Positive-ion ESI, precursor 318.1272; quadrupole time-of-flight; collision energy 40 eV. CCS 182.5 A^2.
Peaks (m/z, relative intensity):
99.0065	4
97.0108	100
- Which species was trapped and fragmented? [M+H]+
- Neutral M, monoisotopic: 317.1198
- Formula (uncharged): C16H19N3O2S
- Precursor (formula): C16H20N3O2S+
- What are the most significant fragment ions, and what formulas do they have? 97.0108 C5H5S+
- Functional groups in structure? amide; tertiary amine; pyridine; piperazine; thiophene
- Propose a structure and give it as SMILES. Cn1ccc(C(=O)N2CCN(Cc3cccs3)CC2)cc1=O
